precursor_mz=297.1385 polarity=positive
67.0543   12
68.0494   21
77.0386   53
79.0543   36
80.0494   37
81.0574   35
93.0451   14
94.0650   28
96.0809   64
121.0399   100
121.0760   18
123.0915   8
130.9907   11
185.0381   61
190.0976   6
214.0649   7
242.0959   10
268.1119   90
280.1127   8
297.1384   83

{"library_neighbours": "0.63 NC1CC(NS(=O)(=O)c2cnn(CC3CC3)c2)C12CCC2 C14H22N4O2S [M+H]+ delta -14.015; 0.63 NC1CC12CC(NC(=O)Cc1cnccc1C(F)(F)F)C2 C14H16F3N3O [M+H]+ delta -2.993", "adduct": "[M+H]+", "candidate_formulas": "C14H26Cl2O2 (+0.8 ppm), C13H20N4O2S (+1.8 ppm), C10H18F6N2O (-3.7 ppm), C10H24N4O2S2 (-9.6 ppm); 27 CHNOPSFCl formulas within 10 ppm", "formula": "C13H20N4O2S", "fragments": "268.1119 C12H18N3O2S+, 185.0381 C7H9N2O2S+, 96.0809 C6H10N+", "smiles": "NC1CC12CC(NS(=O)(=O)c1cnn(C3CCC3)c1)C2", "instrument": "Bruker timsTOF Pro 2", "collision_energy": "20/40/60 eV combined", "ccs": "174.3"}
